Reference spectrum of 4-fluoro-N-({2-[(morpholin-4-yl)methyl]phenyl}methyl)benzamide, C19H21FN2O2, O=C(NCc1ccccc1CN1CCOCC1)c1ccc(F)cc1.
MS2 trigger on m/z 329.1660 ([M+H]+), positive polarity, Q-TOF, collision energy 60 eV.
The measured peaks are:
# 质荷比	相对强度 %	归属
74.0152	5	C6H2+
75.0230	11	C6H3+
95.0294	100	C6H4F+
105.0702	8	C8H9+
118.0655	5	C8H8N+
123.0246	95	C7H4FO+
CCS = 176.0
